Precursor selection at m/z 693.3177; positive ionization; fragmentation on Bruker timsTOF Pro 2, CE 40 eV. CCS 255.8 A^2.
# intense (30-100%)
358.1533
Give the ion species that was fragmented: [2M+Na]+. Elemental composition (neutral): C20H21N3O2.
